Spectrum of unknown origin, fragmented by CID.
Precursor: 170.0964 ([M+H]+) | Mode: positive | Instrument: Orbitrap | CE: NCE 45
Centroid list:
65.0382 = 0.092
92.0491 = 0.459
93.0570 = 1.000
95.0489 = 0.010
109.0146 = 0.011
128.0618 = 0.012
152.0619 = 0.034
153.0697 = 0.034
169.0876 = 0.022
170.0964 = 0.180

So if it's [M+H]+, the molecule itself is 170.0964 - 1.0073 = 169.0891 Da.
Within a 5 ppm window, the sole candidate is C12H11N (error -0.2 ppm, RDBE 8).
Consistent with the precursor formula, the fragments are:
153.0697 C12H9+, loss of ammonia (H3N)
152.0619 C12H8+, loss of H4N
93.0570 C6H7N+, loss of C6H5
92.0491 C6H6N+, loss of benzene (C6H6)
Classification: Benzenoids > Benzene and substituted derivatives
The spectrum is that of Diphenylamine, C12H11N, SMILES c1ccc(Nc2ccccc2)cc1.
